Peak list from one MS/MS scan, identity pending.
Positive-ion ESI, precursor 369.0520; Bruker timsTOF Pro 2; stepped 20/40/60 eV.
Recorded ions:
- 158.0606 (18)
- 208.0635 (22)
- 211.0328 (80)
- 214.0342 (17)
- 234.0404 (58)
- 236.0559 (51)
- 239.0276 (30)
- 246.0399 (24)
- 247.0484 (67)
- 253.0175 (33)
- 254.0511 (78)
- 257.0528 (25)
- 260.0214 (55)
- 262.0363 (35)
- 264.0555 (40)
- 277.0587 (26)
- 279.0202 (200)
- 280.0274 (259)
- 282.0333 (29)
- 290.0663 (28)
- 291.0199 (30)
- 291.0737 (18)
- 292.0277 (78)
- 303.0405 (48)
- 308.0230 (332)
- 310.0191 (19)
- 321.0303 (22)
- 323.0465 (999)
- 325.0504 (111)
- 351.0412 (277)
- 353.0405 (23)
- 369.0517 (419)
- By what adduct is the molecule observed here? [M+H]+
- Chemical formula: C16H11F3N2O3S
- Can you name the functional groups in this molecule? carboxylic acid, methoxy, nitrile, thioether, benzene ring, pyridine, trifluoromethyl
- Predicted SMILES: COc1ccc(-c2cc(C(F)(F)F)c(C#N)c(SCC(=O)O)n2)cc1
